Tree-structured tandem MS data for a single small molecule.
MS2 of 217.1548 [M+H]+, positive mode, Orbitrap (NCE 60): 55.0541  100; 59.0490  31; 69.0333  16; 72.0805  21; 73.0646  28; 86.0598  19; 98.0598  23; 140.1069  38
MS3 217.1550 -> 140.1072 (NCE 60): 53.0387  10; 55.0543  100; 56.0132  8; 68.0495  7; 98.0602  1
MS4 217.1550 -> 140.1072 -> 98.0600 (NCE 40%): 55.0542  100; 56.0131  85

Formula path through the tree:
C10H21N2O3+ -(C2H7NO2)-> C8H14NO+ -(C3H6)-> C5H8NO+
Formula: C10H20N2O3
Translate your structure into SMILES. COC(=O)C(C)(C)CNC(=O)CCCN
